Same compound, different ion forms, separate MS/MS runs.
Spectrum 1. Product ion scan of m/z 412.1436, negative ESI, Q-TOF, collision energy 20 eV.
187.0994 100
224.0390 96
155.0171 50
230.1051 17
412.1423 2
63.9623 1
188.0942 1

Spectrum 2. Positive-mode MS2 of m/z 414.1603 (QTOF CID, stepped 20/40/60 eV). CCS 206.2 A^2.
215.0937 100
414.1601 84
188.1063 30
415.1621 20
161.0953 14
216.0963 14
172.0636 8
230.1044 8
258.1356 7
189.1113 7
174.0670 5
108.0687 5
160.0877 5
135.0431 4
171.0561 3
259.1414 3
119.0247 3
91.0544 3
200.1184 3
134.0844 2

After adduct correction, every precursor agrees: 413.1509 from 412.1436 as [M-H]-, 413.1530 from 414.1603 as [M+H]+.
- Formula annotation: C20H23N5O3S
- Top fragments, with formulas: from the [M-H]- precursor, 230.1051 C11H12N5O-; 224.0390 C10H10NO3S-; 187.0994 C10H11N4-; 155.0171 C7H7O2S-
- What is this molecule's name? 3-[6-(3,5-dimethyl-1H-pyrazol-1-yl)pyridin-3-yl]-1-(2-phenylmethanesulfonylethyl)urea
- Compound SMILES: Cc1cc(C)n(-c2ccc(NC(=O)NCCS(=O)(=O)Cc3ccccc3)cn2)n1
